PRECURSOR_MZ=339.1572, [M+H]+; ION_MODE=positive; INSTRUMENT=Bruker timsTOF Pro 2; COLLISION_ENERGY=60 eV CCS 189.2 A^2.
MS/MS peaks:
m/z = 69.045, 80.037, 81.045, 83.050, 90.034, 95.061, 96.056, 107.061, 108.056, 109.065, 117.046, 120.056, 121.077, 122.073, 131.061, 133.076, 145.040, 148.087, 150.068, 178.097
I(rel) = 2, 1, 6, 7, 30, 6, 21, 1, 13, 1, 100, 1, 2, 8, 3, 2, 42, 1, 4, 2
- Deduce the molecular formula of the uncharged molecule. C17H18N6O2
- Annotated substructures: amide, aniline nitrogen, pyridine, imidazole, pyrimidine
- Canonical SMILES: O=C(NC1CCOCC1Nc1ccncn1)c1ccn2cncc2c1
